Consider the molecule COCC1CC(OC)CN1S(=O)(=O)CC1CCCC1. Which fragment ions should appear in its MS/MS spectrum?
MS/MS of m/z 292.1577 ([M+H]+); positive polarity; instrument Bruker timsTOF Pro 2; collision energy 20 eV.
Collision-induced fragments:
#mz;rel_int
82.066;19
83.087;18
113.084;21
114.092;68
146.118;100
196.170;8
260.132;24
292.158;10
